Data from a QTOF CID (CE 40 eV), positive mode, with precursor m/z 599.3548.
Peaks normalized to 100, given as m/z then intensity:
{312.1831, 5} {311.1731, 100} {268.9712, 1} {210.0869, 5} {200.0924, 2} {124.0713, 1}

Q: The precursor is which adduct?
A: [2M+Na]+
Q: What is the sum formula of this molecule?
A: C17H24N2O2
Q: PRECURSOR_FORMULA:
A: C34H48N4NaO4+
Q: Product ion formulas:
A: 311.1731 C17H24N2NaO2+
